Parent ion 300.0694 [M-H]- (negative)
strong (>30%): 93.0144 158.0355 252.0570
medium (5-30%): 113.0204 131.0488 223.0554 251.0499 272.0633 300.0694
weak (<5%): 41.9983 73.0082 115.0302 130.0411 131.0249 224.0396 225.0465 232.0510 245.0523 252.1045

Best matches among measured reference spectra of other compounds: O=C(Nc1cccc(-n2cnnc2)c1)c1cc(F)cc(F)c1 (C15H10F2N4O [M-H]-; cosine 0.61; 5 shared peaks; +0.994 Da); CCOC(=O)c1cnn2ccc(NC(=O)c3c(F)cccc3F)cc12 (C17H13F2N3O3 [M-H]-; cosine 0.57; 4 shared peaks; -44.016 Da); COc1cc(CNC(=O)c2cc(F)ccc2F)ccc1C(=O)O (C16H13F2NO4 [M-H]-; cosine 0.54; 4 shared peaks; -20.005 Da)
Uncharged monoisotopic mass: 301.0775
Candidate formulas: C11H22Cl2NO2P (+0.5 ppm), C16H15NO3S (-2.0 ppm), C14H9F2N5O (-2.8 ppm), C9H12FN7O2S (+3.2 ppm); 21 CHNOPSFCl formulas within 5 ppm
What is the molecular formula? C14H9F2N5O
Q: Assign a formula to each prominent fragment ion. 130.0411 C7H4N3-, 113.0204 C6H3F2-, 93.0144 C6H2F-
Give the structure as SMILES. O=C(Nc1ccc(-n2cnnn2)cc1)c1ccc(F)cc1F
Instrument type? Orbitrap ID-X
Energy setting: NCE 20/30/60 merged
